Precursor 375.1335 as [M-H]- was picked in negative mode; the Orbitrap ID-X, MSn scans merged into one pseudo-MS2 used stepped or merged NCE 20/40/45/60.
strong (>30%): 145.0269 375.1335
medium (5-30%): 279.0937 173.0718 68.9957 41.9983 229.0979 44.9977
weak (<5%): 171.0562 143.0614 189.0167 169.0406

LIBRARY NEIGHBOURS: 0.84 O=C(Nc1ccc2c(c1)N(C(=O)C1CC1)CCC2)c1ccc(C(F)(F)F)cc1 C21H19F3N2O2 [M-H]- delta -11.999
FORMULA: C20H19F3N2O2
FRAGMENTS: 279.0937 C17H12FN2O-, 173.0718 C10H9N2O-, 145.0269 C7H4F3-
GROUPS: amide, benzene ring, trifluoromethyl
SMILES: CCC(=O)N1CCCc2ccc(NC(=O)c3ccccc3C(F)(F)F)cc21
